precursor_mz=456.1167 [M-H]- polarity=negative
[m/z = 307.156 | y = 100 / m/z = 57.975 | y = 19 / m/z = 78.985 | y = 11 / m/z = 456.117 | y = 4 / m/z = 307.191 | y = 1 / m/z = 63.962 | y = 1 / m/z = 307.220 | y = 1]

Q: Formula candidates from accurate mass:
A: C17H28FNO8S2 (-0.1 ppm), C21H23N5O3S2 (-0.6 ppm), C13H24F4N3O8P (+0.6 ppm), C27H21FNO3P (-0.7 ppm), C15H25FN3O10P (-4.8 ppm); 150 CHNOPSFCl formulas within 5 ppm
Q: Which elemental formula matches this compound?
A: C21H23N5O3S2
Q: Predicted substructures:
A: amide; sulfone; aniline nitrogen; thioether; benzene ring; pyridine; piperazine
Q: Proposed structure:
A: O=C(c1ccc(NC2=NC3CS(=O)(=O)CC3S2)cc1)N1CCN(c2ccccn2)CC1
Q: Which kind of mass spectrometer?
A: Orbitrap ID-X
Q: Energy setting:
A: NCE 30
